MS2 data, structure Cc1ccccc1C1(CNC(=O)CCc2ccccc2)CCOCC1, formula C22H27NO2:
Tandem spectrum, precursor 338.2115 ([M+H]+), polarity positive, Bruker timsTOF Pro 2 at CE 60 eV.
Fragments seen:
**abundant (over 30%)** 105.070, 128.063, 91.055
**less abundant (5 to 30%)** 143.086, 77.039, 103.055, 141.071, 79.055, 142.078, 127.055, 130.078, 156.094, 115.055
**low abundance (up to 5%)** 117.070, 145.102
Ion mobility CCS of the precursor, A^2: 179.9
